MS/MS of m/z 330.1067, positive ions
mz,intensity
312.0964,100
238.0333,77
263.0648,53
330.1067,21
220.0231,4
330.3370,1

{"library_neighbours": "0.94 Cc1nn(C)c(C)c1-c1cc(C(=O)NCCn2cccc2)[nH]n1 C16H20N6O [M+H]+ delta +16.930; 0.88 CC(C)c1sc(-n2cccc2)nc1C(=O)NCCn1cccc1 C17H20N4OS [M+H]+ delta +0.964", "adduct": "[M+H]+", "formula": "C17H16FN3OS", "precursor_ion": "C17H17FN3OS+", "fragments": "312.0964 C17H15FN3S+; 263.0648 C13H12FN2OS+; 220.0231 C11H7FNOS+", "smiles": "c1(C(=O)NCCn2cccc2)nc(C)sc1-c1ccc(F)cc1", "instrument": "Orbitrap ID-X", "collision_energy": "NCE 20"}
